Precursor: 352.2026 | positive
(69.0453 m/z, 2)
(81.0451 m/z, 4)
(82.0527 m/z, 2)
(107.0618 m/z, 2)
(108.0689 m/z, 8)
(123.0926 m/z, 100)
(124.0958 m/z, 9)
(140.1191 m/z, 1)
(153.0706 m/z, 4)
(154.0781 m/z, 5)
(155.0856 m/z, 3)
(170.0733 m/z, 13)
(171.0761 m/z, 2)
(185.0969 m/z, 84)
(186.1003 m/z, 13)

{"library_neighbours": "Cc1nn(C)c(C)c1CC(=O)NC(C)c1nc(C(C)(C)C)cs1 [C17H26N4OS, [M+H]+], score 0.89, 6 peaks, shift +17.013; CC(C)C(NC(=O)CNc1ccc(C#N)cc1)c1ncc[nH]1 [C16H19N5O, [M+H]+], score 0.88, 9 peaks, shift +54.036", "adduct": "[M+H]+", "formula": "C21H25N3O2", "precursor_ion": "C21H26N3O2+", "fragments": "185.0969 C13H13O+; 154.0781 C12H10+; 153.0706 C12H9+; 123.0926 C7H11N2+; 108.0689 C6H8N2+", "name": "(2S)-N-[1-(1H-imidazol-2-yl)-2-methylpropyl]-2-(6-methoxynaphthalen-2-yl)propanamide", "smiles": "COc1ccc2cc(C(C)C(=O)NC(c3ncc[nH]3)C(C)C)ccc2c1", "instrument": "Bruker timsTOF Pro 2", "collision_energy": "40 eV", "ccs": "189.8"}
